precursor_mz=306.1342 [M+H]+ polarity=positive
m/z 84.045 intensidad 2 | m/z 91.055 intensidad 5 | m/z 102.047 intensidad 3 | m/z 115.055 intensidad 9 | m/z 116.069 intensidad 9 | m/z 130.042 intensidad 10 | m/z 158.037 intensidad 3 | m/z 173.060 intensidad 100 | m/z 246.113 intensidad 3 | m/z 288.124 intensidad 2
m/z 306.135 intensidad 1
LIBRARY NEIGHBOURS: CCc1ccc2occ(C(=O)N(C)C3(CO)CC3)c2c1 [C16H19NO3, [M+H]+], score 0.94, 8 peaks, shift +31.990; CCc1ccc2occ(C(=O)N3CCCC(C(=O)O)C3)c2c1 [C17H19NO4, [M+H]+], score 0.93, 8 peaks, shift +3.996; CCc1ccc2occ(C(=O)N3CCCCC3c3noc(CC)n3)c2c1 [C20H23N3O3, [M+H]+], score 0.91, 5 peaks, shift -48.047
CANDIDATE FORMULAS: C17H23NS2 (-0.9 ppm), C13H20FNO6 (-1.8 ppm), C16H19NO5 (+2.0 ppm), C7H18F3N7OS (+7.7 ppm), C9H19F4N5S (-9.2 ppm); 30 CHNOPSFCl formulas within 10 ppm
FORMULA: C16H19NO5
SMILES: CCc1ccc2occ(C(=O)NC(C)(CO)C(=O)OC)c2c1
INSTRUMENT: Bruker timsTOF Pro 2
COLLISION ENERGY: 20/40/60 eV combined
CCS: 169.0
